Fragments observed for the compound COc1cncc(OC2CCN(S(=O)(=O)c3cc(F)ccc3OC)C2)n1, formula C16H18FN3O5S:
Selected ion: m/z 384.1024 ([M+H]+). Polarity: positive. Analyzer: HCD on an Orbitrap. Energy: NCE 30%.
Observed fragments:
#mass	RelativeIntensity
97.0447	18
127.0501	78
141.0345	10
167.0815	17
189.0017	25
207.0124	100
258.0598	77
384.1024	17
